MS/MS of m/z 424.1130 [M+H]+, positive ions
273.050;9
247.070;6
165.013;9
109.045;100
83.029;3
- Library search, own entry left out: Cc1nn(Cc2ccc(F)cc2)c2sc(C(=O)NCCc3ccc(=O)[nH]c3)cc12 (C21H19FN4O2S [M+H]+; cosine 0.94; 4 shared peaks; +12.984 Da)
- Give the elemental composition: C22H18FN3O3S
- Any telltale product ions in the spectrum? 109.045 = fluorobenzyl
- Deduced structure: Cc1nn(Cc2ccc(F)cc2)c2sc(C(=O)NC(C(=O)O)c3ccccc3)cc12
- Instrument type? Bruker timsTOF Pro 2
- Energy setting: 40 eV
- Collision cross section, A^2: 210.3
